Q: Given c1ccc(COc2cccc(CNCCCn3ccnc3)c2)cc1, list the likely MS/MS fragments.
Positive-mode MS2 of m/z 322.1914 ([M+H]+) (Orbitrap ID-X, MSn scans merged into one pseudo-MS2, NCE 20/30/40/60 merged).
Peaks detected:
30-100%:
91.0541, 197.0960, 254.1539, 322.1913
5-30%:
65.0385, 82.0650, 107.0490, 141.0697, 169.1011, 176.0621, 178.0777, 179.0855
0-5%:
56.0494, 152.0619, 154.0775, 164.1069, 165.0698, 167.0855, 182.0726, 202.1226
